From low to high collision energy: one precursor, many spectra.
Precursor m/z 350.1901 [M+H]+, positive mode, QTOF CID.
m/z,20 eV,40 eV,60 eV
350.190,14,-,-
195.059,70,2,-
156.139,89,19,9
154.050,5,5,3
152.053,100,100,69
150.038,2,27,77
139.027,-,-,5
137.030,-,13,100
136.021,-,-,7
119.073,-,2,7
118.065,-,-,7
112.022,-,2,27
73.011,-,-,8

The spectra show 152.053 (C8H10NS+) as the strongest signal at low energy, with 137.030 (C7H7NS+) taking its place at high energy.
- Key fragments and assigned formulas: 195.059 C9H11N2OS+, 156.139 C9H18NO+, 152.053 C8H10NS+, 150.038 C8H8NS+, 137.030 C7H7NS+, 112.022 C5H6NS+
- Formula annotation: C18H27N3O2S
- Identify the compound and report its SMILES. Cc1cnc(C(NC(=O)N2CCC(C3CCCO3)CC2)C2CC2)s1
- What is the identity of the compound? N-[cyclopropyl(5-methyl-1,3-thiazol-2-yl)methyl]-4-(oxolan-2-yl)piperidine-1-carboxamide
